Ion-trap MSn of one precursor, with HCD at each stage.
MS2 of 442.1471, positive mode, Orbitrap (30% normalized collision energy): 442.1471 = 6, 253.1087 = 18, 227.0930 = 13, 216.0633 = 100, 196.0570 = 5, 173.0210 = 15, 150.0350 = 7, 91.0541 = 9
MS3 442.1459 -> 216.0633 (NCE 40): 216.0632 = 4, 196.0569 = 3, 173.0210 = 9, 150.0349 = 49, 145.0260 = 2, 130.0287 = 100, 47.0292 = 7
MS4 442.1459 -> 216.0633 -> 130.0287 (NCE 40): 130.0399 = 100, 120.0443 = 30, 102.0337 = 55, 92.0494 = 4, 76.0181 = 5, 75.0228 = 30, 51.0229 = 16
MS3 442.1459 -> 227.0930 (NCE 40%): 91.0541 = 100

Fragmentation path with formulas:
C22H19F3N5O2+ -(C12H10N4O)-> C10H9F3NO+ -(C2H5F3)-> C8H4NO+
C22H19F3N5O2+ -(C10H8F3NO)-> C12H11N4O+
Which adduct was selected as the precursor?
[M+H]+
Empirical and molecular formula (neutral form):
C22H18F3N5O2
Elucidated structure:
O=C(NCCn1ncc2c(=O)n(Cc3ccccc3)cnc21)c1ccccc1C(F)(F)F
